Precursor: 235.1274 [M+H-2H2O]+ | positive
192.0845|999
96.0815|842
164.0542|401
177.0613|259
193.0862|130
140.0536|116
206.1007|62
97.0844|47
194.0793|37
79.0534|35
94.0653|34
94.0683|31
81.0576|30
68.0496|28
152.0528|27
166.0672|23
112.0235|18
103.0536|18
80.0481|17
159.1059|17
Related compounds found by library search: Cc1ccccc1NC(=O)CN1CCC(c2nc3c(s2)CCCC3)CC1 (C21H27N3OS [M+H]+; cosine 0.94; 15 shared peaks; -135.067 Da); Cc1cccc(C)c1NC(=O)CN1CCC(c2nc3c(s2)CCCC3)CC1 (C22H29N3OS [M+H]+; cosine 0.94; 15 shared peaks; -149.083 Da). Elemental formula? C13H22N2O2S. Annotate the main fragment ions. 192.0845 C11H14NS+; 164.0542 C9H10NS+; 96.0815 C6H10N+. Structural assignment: NC(=O)CSCC(=O)N1CCC2CCCCC2C1. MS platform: Bruker timsTOF Pro 2. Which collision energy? 40 eV. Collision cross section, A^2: 149.2.
